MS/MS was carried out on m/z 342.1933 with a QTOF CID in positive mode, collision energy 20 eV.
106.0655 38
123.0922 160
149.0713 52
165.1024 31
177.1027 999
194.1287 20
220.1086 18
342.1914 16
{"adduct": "[M+H]+", "neutral_mass": "341.1852", "formula": "C18H23N5O2", "precursor_ion": "C18H24N5O2+", "fragments": "177.1027 C10H13N2O+; 165.1024 C9H13N2O+; 149.0713 C8H9N2O+; 123.0922 C7H11N2+; 106.0655 C7H8N+", "smiles": "CC(NC(=O)NCc1ccc(N2CCOCC2)nc1)c1ccccn1"}
